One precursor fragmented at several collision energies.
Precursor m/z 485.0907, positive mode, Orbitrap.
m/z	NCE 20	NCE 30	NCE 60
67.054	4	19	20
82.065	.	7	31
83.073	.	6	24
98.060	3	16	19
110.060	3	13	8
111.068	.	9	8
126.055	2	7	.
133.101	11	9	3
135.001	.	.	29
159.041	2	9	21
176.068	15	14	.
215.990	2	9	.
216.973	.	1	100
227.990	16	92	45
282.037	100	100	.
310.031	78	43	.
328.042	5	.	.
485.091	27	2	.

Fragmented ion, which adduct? [M+H]+. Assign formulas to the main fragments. 310.031 C12H12N3O3S2+, 282.037 C11H12N3O2S2+, 227.990 C7H6N3O2S2+, 176.068 C8H9F3N+, 159.041 C8H6F3+, 135.001 C6H3N2S+, 110.060 C6H8NO+, 98.060 C5H8NO+. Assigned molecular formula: C20H19F3N4O3S2. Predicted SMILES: O=C(NCc1cccc(C(F)(F)F)c1)C1CCN(S(=O)(=O)c2cccc3nsnc23)CC1.
